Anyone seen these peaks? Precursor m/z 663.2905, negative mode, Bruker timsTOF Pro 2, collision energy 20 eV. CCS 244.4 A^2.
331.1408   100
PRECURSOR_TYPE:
[2M-H]-
Give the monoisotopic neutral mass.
332.1485
Based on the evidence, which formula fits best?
C16H20N4O4
Best-matching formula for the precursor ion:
C32H39N8O8-
Which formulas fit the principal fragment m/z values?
331.1408 C16H19N4O4-
